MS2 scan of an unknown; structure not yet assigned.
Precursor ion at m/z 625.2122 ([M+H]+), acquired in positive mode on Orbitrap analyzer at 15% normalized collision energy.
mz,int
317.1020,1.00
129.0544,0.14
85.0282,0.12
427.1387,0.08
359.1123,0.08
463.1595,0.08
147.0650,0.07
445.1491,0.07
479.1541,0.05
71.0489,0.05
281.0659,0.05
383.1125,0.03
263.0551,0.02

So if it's [M+H]+, the molecule itself is 625.2122 - 1.0073 = 624.2049 Da.
There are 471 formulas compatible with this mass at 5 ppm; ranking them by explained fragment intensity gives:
C27H32N10O4S2 0.0 ppm, 100%
C25H31F6N6O4P +0.1 ppm, 100%
C23H29FN10O10 -0.5 ppm, 100%
C29H36O15 -0.8 ppm, 100%
Result: C29H36O15 (-0.8 ppm, RDBE 12). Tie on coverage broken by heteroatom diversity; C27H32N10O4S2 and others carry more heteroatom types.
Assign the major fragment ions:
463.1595 C23H27O10+, loss of an anhydrohexose (C6H10O5)
427.1387 C23H23O8+, loss of C6H14O7
359.1123 C19H19O7+, loss of C10H18O8
317.1020 C17H17O6+, loss of C12H20O9
147.0650 C6H11O4+, loss of C23H26O11
129.0544 C6H9O3+, loss of C23H28O12
85.0282 C4H5O2+, loss of C25H32O13
Putative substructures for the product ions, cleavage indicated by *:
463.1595 *CC1OC(Oc2cc(O)c3c(c2)OC(c2ccc(OC)c(OC)c2)CC3=O)C(O)C(O)C1O
359.1123 *C(O)C(*)Oc1cc(O)c2c(c1)OC(c1ccc(OC)c(OC)c1)CC2=O
317.1020 *Oc1cc(O)c2c(c1)OC(c1ccc(OC)c(OC)c1)CC2=O
147.0650 *C1OC(C)C(O)C(O)C1O
Annotated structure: Methyl hesperidin (C29H36O15), OC1C(O)C(C)OC(OCC2OC(Oc3cc(O)c4c(c3)OC(c3ccc(OC)c(OC)c3)CC4=O)C(O)C(O)C2O)C1O
Compound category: Phenylpropanoids and polyketides / Flavonoids
